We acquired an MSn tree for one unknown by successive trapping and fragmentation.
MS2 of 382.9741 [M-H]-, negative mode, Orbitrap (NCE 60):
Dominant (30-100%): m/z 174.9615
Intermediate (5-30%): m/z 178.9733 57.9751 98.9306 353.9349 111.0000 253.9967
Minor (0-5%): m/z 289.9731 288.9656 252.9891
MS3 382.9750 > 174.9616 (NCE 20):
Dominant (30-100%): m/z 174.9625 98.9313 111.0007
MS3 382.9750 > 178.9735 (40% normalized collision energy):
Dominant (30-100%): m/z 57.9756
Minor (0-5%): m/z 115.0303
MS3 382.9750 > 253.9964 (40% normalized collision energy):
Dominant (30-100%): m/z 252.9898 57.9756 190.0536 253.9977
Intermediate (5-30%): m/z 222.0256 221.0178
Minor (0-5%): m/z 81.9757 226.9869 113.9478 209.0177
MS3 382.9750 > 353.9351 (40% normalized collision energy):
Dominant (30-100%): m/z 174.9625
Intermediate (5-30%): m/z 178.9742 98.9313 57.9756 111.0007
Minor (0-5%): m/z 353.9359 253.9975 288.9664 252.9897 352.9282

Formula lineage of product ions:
C15H12ClN2O2S3- -(C9H8N2S2)-> C6H4ClO2S-
C15H12ClN2O2S3- -(C2H5)-> C13H7ClN2O2S3-
1. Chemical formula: C15H13ClN2O2S3
2. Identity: 2-CHLORO-N-[2-(ETHYLSULFANYL)-1,3-BENZOTHIAZOL-6-YL]BENZENE-1-SULFONAMIDE
3. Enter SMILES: CCSc1nc2ccc(NS(=O)(=O)c3ccccc3Cl)cc2s1
